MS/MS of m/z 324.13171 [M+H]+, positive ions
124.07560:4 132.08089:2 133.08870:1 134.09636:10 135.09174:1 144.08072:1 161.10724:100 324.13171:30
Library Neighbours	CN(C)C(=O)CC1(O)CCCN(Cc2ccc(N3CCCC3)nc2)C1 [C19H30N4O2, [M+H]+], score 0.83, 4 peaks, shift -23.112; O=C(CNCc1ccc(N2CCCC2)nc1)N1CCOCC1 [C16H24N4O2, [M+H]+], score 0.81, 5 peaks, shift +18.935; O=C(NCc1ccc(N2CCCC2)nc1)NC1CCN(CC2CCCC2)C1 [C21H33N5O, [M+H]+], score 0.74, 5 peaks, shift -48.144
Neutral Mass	323.1245
Formula	C16H16F3N3O
Fragments	161.10724 C10H13N2+; 134.09636 C9H12N+
Groups	tertiary amine, pyridine, trifluoromethyl
Name	4-({1-[(6-methylpyridin-2-yl)methyl]azetidin-3-yl}oxy)-2-(trifluoromethyl)pyridine
Smiles	Cc1cccc(CN2CC(Oc3ccnc(C(F)(F)F)c3)C2)n1
Instrument	Orbitrap ID-X
Collision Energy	NCE 20
